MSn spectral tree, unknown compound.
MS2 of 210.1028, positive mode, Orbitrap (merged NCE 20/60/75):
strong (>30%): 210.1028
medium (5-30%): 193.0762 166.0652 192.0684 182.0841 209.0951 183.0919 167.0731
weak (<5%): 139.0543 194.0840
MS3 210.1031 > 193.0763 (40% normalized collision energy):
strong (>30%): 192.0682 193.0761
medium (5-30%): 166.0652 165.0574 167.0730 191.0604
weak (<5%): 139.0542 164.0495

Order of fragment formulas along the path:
C13H12N3+ -(H3N)-> C13H9N2+
Precursor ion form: [M+H]+. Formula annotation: C13H11N3. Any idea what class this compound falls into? Organoheterocyclic compounds > Quinolines and derivatives > Benzoquinolines. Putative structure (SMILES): Nc1ccc2cc3ccc(N)cc3nc2c1. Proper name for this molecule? Proflavine.
